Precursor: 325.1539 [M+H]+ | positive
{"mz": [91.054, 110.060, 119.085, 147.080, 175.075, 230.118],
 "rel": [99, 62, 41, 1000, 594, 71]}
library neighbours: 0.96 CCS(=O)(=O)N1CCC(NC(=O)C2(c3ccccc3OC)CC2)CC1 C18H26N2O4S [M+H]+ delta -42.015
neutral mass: 324.1474
candidate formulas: C11H24N4O5S (-0.4 ppm), C14H29ClN2S2 (+1.7 ppm), C19H20N2O3 (-2.4 ppm); 22 CHNOPSFCl formulas within 5 ppm
formula: C19H20N2O3
precursor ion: C19H21N2O3+
smiles: COc1ccccc1C1(C(=O)N2CC(Oc3ccncc3)C2)CC1
instrument: Orbitrap ID-X
collision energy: NCE 30
